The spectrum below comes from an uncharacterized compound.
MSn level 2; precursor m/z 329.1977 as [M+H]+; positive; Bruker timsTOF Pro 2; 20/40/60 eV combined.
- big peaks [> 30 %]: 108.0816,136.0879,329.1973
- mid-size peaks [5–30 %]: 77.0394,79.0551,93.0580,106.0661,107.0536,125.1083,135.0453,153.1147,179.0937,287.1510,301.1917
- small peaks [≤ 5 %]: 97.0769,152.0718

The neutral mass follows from [M+H]+ as 329.1977 - 1.0073 = 328.1904 Da.
Of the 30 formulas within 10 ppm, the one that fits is C18H24N4O2 (+1.5 ppm, RDBE 9).
Fragment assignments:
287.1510 C15H19N4O2+, loss of propene (C3H6)
179.0937 C8H11N4O+, loss of C10H14O
153.1147 C7H13N4+, loss of C11H12O2
136.0879 C7H10N3+, loss of C11H15NO2
135.0453 C8H7O2+, loss of C10H18N4
108.0816 C7H10N+, loss of C11H15N3O2
93.0580 C6H7N+, loss of C12H18N3O2
Assigned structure CC(C)Oc1ccccc1CC(=O)NC1CCc2nnn(C)c2C1; molecular formula C18H24N4O2.
